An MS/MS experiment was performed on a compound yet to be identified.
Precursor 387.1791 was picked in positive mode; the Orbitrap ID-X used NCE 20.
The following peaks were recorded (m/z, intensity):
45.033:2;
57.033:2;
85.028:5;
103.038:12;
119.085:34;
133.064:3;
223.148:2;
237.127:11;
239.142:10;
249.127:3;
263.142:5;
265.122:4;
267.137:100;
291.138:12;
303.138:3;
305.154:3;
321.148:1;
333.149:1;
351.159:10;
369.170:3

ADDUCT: [M+H]+
FORMULA: C22H26O6
SMILES: CCc1ccc(Cc2ccc3c(c2)C2(OC3)OC(CO)C(O)C(O)C2O)cc1
NAME: Tofogliflozin
